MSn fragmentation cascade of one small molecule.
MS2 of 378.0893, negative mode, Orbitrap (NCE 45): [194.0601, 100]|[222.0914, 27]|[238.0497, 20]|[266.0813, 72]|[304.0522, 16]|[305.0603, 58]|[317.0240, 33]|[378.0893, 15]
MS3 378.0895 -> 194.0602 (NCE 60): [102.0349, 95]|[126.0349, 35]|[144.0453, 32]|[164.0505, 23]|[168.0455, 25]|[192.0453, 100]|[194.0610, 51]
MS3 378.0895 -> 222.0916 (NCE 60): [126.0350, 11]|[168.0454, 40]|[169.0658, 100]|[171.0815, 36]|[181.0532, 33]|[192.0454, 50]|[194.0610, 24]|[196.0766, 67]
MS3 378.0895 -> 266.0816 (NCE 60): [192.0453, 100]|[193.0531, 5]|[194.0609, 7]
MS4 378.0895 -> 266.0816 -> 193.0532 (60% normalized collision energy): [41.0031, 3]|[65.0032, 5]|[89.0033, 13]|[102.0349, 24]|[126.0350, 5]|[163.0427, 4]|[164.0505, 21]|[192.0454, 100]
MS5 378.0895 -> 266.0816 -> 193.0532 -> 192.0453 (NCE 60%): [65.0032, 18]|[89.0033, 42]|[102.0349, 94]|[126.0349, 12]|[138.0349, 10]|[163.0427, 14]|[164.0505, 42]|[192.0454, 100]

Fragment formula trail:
C22H17ClNO3- -(C9H9ClO2)-> C13H8NO-
C22H17ClNO3- -(C7H5ClO2)-> C15H12NO-
C22H17ClNO3- -(C6H5Cl)-> C16H12NO3- -(C3H5O2)-> C13H7NO- -(H)-> C13H6NO-
{"adduct": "[M-H]-", "formula": "C22H18ClNO3", "smiles": "CCOC(=O)C1=C(C)NC2=C(C(=O)c3ccccc32)C1c1cccc(Cl)c1"}
